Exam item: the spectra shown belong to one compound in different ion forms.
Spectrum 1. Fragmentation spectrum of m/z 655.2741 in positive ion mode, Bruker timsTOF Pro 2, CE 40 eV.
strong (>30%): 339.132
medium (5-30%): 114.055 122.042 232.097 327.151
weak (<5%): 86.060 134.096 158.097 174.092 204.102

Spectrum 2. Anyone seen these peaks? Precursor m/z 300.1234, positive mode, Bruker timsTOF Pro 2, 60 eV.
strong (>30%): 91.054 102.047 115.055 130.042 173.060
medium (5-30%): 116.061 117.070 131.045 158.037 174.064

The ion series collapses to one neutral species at 316.1424 from 655.2741 as [2M+Na]+, 316.1427 from 300.1234 as [M+H-NH3]+.
Question: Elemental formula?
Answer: C17H20N2O4
Question: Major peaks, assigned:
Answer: from the [M+H-NH3]+ precursor, 173.060 C11H9O2+, 130.042 C9H6O+, 115.055 C9H7+, 102.047 C8H6+, 91.054 C7H7+
Question: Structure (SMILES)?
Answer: CCc1ccc2occ(C(=O)N3CCOC(C)C3C(N)=O)c2c1
